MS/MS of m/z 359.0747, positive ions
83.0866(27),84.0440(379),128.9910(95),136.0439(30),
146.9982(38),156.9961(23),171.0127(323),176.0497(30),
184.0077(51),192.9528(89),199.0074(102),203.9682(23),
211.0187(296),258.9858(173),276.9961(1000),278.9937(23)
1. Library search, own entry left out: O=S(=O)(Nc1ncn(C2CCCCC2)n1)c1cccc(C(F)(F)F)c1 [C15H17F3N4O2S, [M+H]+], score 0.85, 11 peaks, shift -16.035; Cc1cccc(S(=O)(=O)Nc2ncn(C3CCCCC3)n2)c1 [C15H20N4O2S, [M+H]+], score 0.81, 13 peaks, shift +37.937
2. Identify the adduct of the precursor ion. [M+H]+
3. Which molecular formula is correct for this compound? C14H16ClFN4O2S
4. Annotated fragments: 276.9961 C8H7ClFN4O2S+, 258.9858 C8H5ClFN4OS+, 192.9528 C6H3ClFO2S+
5. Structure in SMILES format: O=S(=O)(Nc1ncn(C2CCCCC2)n1)c1cc(F)cc(Cl)c1
6. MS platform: Bruker timsTOF Pro 2
7. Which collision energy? 40 eV
8. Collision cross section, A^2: 184.2
